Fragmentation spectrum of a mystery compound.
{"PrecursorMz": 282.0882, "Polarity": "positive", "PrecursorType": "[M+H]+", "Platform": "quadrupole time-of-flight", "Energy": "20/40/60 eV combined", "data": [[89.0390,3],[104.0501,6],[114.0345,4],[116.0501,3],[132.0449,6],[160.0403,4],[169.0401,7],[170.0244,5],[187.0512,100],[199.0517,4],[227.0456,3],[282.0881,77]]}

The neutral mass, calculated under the [M+H]+ assumption, is 282.0882 - 1.0073 = 281.0809 Da.
My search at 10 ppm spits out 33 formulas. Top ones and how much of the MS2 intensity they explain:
C8H11N9OS +0.7 ppm, 98%
C15H11N3O3 +3.1 ppm, 100%
C10H12ClN7O +6.2 ppm, 95%
C9H12N7O2P +6.8 ppm, 100%
C8H8FN9O2 +8.6 ppm, 100%
Fragment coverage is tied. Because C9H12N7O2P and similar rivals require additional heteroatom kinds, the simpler C15H11N3O3 is chosen (+3.1 ppm; RDBE 12).
Consistent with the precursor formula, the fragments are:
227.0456 C12H7N2O3+, loss of C3H5N
199.0517 C11H7N2O2+, loss of C4H5NO
187.0512 C10H7N2O2+, loss of C5H5NO
170.0244 C10H4NO2+, loss of C5H8N2O
169.0401 C10H5N2O+, loss of C5H7NO2
Substructure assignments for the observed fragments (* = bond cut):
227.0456 *C(=O)Cn1cnc2c(oc3ccccc32)c1=O
199.0517 *Cn1cnc2c(oc3ccccc32)c1=O
187.0512 *n1cnc2c(oc3ccccc32)c1=O
The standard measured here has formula C15H11N3O3 and structure C#CCNC(=O)Cn1cnc2c(oc3ccccc32)c1=O.
